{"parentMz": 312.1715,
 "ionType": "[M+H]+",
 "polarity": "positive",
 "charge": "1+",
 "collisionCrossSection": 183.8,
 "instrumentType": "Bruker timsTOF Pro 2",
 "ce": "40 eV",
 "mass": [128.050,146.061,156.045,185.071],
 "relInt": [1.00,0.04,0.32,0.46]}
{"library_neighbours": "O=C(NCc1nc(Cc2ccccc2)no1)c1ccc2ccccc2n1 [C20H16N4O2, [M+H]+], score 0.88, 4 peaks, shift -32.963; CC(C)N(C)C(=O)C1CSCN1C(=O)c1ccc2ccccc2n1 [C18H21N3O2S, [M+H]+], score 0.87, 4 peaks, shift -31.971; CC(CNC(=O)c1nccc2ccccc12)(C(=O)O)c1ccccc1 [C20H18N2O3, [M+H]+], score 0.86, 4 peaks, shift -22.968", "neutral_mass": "311.1634", "formula": "C18H21N3O2", "precursor_ion": "C18H22N3O2+", "rdbe": "10", "smiles": "O=C(CNC(=O)c1ccc2ccccc2n1)NC1CCCCC1"}
